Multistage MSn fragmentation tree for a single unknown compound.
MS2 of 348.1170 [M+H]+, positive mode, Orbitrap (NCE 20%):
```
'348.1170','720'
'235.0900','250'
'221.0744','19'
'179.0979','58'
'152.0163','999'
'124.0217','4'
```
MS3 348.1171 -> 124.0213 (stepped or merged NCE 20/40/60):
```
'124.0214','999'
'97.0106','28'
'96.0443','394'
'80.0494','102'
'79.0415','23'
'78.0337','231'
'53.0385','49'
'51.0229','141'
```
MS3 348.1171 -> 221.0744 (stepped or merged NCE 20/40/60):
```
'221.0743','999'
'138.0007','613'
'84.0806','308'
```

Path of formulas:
C17H19FN3O2S+ -(C11H13FN2O2)-> C6H6NS+
C17H19FN3O2S+ -(C6H6FNO)-> C11H13N2OS+
Formula	C17H18FN3O2S
Smiles	Fc1ccc(OCC2CCN(C(=O)c3cccnc3SC)C2)nc1
